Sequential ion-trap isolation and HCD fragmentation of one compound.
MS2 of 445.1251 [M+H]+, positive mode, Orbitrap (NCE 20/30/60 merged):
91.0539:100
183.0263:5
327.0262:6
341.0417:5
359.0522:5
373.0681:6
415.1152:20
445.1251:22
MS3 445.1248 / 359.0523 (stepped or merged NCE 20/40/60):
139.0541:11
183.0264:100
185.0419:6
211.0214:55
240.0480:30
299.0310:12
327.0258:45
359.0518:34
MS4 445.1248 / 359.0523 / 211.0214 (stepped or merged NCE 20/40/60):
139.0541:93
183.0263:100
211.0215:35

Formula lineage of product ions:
C22H25N2O4S2+, minus C5H10O gives C17H15N2O3S2+
1. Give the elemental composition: C22H24N2O4S2
2. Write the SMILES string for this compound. CCC1(C)Cc2c(sc3nc(SCC(=O)OC)n(Cc4ccccc4)c(=O)c23)CO1
